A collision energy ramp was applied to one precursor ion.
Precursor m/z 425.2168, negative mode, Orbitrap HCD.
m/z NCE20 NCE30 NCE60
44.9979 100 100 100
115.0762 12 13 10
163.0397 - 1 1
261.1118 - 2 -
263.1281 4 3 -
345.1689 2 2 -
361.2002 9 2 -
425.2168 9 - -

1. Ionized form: [M+HCOO]-
2. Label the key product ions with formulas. 115.0762 C6H11O2-; 44.9979 CHO2-
3. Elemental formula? C21H32O6
4. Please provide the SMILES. C1(C)(C)C(O)CCC2(C)C1C(OC(=O)CCCCC)C=C1C(=O)OCC12O
